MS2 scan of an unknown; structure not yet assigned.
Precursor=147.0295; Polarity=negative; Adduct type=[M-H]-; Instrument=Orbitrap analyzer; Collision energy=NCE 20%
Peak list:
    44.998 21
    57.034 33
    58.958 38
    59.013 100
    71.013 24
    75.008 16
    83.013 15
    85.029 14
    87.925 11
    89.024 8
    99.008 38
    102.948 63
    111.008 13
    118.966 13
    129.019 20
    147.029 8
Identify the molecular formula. C5H8O5. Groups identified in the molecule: lactone, alcohol. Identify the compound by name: D-Ribono-1,4-lactone. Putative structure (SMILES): O=C1OC(CO)C(O)C1O.
